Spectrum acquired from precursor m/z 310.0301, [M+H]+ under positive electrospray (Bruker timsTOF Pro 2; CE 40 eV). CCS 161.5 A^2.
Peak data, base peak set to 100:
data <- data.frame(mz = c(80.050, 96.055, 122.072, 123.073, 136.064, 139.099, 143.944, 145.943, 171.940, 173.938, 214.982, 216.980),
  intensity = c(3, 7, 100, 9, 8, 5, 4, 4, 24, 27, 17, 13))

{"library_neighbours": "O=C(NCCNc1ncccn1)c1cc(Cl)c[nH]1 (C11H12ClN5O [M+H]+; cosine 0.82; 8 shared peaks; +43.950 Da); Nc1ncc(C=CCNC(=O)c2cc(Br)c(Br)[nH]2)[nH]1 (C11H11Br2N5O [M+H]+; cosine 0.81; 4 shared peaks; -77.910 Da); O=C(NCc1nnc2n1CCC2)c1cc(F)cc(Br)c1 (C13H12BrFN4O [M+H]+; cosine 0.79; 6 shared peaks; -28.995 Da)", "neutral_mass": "309.0225", "formula": "C11H12BrN5O", "smiles": "O=C(NCCNc1ncccn1)c1cc(Br)c[nH]1"}
